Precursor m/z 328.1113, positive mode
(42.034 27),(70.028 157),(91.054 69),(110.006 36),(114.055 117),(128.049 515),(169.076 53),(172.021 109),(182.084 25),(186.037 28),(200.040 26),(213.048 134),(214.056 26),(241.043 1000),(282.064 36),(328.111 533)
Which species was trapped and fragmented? [M+H]+. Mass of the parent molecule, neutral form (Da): 327.1041. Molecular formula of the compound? C17H17N3O2S. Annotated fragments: 241.043 C13H9N2OS+; 213.048 C12H9N2S+; 70.028 C3H4NO+. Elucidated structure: Cc1nn(-c2ccccc2)c2sc(C(=O)N3CCOCC3)cc12. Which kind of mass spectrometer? Orbitrap ID-X. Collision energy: NCE 20/30/45/60 merged.
